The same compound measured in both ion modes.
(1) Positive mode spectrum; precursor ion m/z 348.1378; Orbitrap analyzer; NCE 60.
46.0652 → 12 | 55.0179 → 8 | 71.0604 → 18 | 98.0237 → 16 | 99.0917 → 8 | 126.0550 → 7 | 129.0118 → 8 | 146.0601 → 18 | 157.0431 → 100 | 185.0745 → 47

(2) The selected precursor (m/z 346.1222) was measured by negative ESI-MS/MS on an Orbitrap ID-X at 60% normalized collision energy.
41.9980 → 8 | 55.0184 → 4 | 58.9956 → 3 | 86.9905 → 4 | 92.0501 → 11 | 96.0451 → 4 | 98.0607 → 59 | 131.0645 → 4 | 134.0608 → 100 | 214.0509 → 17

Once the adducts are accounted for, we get 347.1305 from 348.1378 as [M+H]+; 347.1295 from 346.1222 as [M-H]-.
- Molecular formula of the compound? C17H21N3O3S
- Fragment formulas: from the [M-H]- precursor, 214.0509 C12H8NO3-, 134.0608 C8H8NO-, 98.0607 C5H8NO-, 92.0501 C6H6N-, 41.9980 CNO-
- Annotation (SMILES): CCN=C1SC(CC(=O)Nc2ccc(C(C)=O)cc2)C(=O)N1CC
